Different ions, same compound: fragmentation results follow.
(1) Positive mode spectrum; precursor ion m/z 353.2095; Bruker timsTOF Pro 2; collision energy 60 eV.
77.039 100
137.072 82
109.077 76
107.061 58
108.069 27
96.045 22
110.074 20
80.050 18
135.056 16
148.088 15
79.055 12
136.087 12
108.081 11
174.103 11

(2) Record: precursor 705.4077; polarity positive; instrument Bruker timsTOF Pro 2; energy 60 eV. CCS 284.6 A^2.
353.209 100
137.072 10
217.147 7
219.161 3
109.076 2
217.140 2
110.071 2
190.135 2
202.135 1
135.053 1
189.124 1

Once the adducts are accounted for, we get 352.2022 from 353.2095 as [M+H]+, 352.2002 from 705.4077 as [2M+H]+.
{"formula": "C19H24N6O", "fragments": "from the [2M+H]+ precursor, 353.209 C19H25N6O+; 137.072 C7H9N2O+", "smiles": "Cc1cc(C(=O)N2CC(c3nc(C4CC4)n[nH]3)C(C3CC3)C2)c(C)nn1", "name": "4-[(3R,4R)-3-cyclopropyl-4-(3-cyclopropyl-1H-1,2,4-triazol-5-yl)pyrrolidine-1-carbonyl]-3,6-dimethylpyridazine"}
